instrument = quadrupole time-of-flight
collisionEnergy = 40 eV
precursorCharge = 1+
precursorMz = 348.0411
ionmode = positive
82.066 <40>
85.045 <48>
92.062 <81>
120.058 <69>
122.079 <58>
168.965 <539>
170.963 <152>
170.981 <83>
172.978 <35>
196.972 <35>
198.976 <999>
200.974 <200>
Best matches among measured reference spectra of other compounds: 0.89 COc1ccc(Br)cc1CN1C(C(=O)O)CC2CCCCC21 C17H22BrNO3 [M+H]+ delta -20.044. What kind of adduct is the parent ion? [M+H]+. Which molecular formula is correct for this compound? C14H16BrF2NO2. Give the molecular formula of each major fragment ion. 170.981 C7H8Br+; 122.079 C5H10F2N+; 92.062 C7H8+; 85.045 C5H6F+; 82.066 C5H8N+. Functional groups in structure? amide, methoxy, benzene ring, aryl bromide. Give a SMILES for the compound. COc1ccc(Br)cc1CC(=O)NCC1CC(F)(F)C1.
